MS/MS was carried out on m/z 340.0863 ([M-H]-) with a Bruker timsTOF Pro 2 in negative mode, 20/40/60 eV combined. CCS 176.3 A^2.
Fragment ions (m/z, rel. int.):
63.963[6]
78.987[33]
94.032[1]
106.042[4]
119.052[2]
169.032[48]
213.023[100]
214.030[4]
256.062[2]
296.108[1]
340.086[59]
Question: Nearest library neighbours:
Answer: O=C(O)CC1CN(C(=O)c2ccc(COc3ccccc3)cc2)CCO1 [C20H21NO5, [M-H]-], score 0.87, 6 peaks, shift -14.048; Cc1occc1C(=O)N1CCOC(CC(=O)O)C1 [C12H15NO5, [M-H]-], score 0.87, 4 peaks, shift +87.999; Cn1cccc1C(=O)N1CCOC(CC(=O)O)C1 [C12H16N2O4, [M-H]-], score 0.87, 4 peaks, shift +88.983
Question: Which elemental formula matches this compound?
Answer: C15H19NO6S
Question: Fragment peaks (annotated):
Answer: 169.032 C8H9O2S-; 78.987 CH3O2S-; 63.963 O2S-
Question: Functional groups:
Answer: carboxylic acid, amide, sulfone, benzene ring, morpholine
Question: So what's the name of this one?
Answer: 2-[4-(3-methanesulfonyl-4-methylbenzoyl)morpholin-2-yl]acetic acid
Question: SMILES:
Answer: Cc1ccc(C(=O)N2CCOC(CC(=O)O)C2)cc1S(C)(=O)=O
